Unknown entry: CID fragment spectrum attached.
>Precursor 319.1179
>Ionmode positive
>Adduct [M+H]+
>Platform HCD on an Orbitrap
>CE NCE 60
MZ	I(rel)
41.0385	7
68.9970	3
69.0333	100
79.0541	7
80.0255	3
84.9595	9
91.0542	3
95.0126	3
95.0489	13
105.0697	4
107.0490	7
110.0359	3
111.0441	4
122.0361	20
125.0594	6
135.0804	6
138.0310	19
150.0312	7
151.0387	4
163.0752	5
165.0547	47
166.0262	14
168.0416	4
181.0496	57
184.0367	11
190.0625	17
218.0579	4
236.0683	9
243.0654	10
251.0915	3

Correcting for [M+H]+, the parent compound comes out at 319.1179 - 1.0073 = 318.1106 Da.
5 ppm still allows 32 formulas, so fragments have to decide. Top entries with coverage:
C17H18O6 +0.9 ppm, 98%
C10H18N6O4S -1.3 ppm, 98%
C15H20F2O3S +1.6 ppm, 98%
C12H19ClN4O4 +3.6 ppm, 98%
C11H19N4O5P +4.1 ppm, 98%
Result: C17H18O6 (+0.9 ppm, RDBE 9). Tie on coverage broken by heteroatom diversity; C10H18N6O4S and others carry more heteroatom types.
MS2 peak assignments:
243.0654 C14H11O4+, loss of C3H8O2
190.0625 C11H10O3+, loss of C6H9O3
181.0496 C9H9O4+, loss of C8H10O2
166.0262 C8H6O4+, loss of C9H13O2
165.0547 C9H9O3+, loss of C8H10O3
138.0310 C7H6O3+, loss of C10H13O3
122.0361 C7H6O2+, loss of C10H13O4
95.0489 C6H7O+, loss of C11H12O5
69.0333 C4H5O+, loss of C13H14O5
Taken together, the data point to Dechlorogriseofulvin (C17H18O6; COC1=CC(=O)CC(C)C12Oc1cc(OC)cc(OC)c1C2=O).
How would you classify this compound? Organoheterocyclic compounds > Benzofurans
